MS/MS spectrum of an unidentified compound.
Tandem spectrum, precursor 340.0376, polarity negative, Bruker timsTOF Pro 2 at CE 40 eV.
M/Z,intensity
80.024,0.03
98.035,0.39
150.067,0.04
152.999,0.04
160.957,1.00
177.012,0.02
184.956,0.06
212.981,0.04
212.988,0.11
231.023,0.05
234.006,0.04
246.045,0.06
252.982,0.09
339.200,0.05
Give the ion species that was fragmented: [M-H]-. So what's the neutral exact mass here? 341.0446. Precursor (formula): C13H12Cl2N5O2-. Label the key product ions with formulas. 212.988 C10H7Cl2O-; 184.956 C8H3Cl2O-; 160.957 C6H3Cl2O-. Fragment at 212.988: C10H7Cl2O-. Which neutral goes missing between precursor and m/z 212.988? C3H5N5O. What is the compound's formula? C13H13Cl2N5O2. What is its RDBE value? 9. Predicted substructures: amide; benzene ring; aryl chloride. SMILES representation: O=C(Cn1cnnn1)NC1CCCOc2c1ccc(Cl)c2Cl. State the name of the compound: N-(8,9-dichloro-2,3,4,5-tetrahydro-1-benzoxepin-5-yl)-2-(1H-1,2,3,4-tetrazol-1-yl)acetamide.
